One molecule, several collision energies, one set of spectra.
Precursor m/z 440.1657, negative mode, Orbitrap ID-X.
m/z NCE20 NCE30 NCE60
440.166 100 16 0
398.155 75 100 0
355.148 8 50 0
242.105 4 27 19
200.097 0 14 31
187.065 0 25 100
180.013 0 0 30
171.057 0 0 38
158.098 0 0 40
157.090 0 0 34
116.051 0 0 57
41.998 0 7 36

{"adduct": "[M-H]-", "fragments": "398.155 C21H24N3O3S-; 355.148 C20H23N2O2S-; 242.105 C14H14N2O2-; 180.013 C8H6NO2S-; 158.098 C11H12N-; 157.090 C11H11N-; 116.051 C8H6N-; 41.998 CNO-", "formula": "C23H27N3O4S", "smiles": "CCc1noc(NC(C)=O)c1-c1ccc(C)c(S(=O)(=O)Nc2c(C)cc(C)cc2C)c1", "name": "N-(3-ETHYL-4-{4-METHYL-3-[(2,4,6-TRIMETHYLPHENYL)SULFAMOYL]PHENYL}-1,2-OXAZOL-5-YL)ACETAMIDE"}
